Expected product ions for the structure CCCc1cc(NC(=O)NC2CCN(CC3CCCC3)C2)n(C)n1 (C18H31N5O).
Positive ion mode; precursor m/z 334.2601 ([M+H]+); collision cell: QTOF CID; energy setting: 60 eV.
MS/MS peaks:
strong (>30%): 70.0650 [C4H8N+] 85.0394 [C3H5N2O+] 113.0705 [C5H9N2O+] 124.0511 [C5H6N3O+] 166.0975 [C8H12N3O+]
medium (5-30%): 68.0500 [C4H6N+] 83.0859 [C6H11+] 84.0676 [C4H8N2+] 95.0585 [C5H7N2+] 96.0541 [C4H6N3+] 97.0627 98.0715 [C4H8N3+] 111.0780 137.0602 [C6H7N3O+] 140.1178 [C7H14N3+] 195.1467
Collision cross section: 194.1
